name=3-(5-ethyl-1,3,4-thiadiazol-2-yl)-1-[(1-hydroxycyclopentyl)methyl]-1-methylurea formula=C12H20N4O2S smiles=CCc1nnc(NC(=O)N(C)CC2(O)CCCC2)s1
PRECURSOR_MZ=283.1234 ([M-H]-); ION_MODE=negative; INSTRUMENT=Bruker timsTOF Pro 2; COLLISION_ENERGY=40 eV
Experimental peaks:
- +++ (above 30% of base peak): 196.110 / 128.029 [C4H6N3S-] / 178.098
- ++ (5-30%): 112.052 / 72.986
Collision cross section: 171.4
